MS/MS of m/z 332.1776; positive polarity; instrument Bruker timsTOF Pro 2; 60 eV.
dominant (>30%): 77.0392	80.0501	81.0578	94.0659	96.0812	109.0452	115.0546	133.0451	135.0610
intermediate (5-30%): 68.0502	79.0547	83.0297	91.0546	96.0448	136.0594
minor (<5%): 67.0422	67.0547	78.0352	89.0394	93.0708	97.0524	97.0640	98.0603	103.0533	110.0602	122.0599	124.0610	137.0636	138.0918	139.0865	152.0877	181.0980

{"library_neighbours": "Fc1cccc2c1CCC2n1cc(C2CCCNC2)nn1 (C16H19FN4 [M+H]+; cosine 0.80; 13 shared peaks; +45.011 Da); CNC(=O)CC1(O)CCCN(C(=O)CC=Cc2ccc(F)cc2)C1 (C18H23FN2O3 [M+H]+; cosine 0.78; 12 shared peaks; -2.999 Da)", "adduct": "[M+H]+", "formula": "C18H22FN3O2", "fragments": "115.0546 C9H7+; 109.0452 C7H6F+; 96.0812 C6H10N+", "diagnostic_ions": "109.0452 = fluorobenzyl, 91.0546 = benzyl/tropylium", "smiles": "Cc1onc(C)c1C(CC)NC(=O)NC1CC1c1cccc(F)c1"}
